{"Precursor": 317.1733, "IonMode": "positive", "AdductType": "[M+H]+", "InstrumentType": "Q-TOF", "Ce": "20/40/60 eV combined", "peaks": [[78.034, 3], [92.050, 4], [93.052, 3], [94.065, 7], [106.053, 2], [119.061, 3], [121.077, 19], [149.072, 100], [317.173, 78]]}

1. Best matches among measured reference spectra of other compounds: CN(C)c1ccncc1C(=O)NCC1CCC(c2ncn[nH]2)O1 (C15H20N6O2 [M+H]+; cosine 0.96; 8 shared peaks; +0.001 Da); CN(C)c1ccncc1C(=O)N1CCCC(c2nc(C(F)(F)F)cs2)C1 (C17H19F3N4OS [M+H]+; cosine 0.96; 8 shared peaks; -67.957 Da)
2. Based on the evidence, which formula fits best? C15H20N6O2
3. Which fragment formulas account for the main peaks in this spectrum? 149.072 C8H9N2O+; 121.077 C7H9N2+; 92.050 C6H6N+
4. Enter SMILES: CN(C)c1ccncc1C(=O)NCC1CCOC1c1ncn[nH]1
